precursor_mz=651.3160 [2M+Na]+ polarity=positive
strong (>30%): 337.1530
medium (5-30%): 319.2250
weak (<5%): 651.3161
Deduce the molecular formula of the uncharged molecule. C18H22N2O3
Composition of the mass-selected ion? C36H44N4NaO6+
Which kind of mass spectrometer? Bruker timsTOF Pro 2
Collision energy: 20 eV
CCS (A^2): 253.9
